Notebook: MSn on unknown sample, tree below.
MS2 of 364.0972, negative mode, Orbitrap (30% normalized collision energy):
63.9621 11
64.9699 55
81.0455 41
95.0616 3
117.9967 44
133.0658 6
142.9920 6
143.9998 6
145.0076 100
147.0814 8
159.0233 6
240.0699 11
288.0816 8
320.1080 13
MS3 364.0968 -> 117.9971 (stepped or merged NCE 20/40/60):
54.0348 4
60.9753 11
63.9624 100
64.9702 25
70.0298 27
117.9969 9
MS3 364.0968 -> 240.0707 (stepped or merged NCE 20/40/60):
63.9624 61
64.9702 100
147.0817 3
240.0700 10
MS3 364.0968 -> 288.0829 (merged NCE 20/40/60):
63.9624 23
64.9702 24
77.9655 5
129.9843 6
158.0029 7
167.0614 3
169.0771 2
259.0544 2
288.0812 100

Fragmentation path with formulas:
C16H18N3O5S- -(C13H14N2O3)-> C3H4NO2S-
C16H18N3O5S- -(C5H4N2O2)-> C11H14NO3S-
C16H18N3O5S- -(C2H4O3)-> C14H14N3O2S-
Q: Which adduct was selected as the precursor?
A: [M-H]-
Q: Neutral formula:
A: C16H19N3O5S
Q: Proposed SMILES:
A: COc1cccc(C2CCCN2S(=O)(=O)c2cnn(CC(=O)O)c2)c1
